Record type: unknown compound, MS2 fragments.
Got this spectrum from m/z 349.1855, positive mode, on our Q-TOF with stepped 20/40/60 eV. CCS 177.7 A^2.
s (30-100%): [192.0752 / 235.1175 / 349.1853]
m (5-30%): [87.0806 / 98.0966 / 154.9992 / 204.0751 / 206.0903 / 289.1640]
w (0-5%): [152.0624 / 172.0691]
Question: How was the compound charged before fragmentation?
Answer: [M+H]+
Question: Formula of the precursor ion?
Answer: C15H24F3N4O2+
Question: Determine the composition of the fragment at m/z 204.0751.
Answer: C8H9F3N3+
Question: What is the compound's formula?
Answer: C15H23F3N4O2
Question: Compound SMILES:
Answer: CCCC(OC)C(=O)N(C)Cc1nnc2n1CC(C(F)(F)F)CC2
